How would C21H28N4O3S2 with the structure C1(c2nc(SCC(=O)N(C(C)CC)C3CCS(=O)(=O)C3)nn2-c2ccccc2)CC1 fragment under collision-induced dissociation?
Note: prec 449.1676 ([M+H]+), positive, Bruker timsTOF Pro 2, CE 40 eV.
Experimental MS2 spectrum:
(163.033,0.06),(190.091,0.03) (C8H16NO2S+),(202.044,0.04) (C10H8N3S+),(230.075,0.58) (C12H12N3S+),(232.073,0.03),(258.070,1.00) (C13H12N3OS+),(260.068,0.07),(393.105,0.06) (C17H21N4O3S2+)
CCS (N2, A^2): 209.5
